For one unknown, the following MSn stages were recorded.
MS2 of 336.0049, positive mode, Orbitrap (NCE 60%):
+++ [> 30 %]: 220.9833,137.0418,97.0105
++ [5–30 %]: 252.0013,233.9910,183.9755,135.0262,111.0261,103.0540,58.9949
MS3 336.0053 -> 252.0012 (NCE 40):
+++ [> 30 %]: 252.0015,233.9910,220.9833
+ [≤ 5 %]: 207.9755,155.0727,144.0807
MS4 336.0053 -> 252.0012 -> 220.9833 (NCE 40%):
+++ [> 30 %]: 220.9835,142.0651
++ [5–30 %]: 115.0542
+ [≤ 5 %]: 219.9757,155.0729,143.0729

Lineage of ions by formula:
C15H15BrNOS+ -(C4H4S)-> C11H11BrNO+ -(CH3O)-> C10H8BrN+
adduct	[M+H]+
formula	C15H14BrNOS
smiles	Brc1ccc2c(c1)C1OCCC1C(c1cccs1)N2
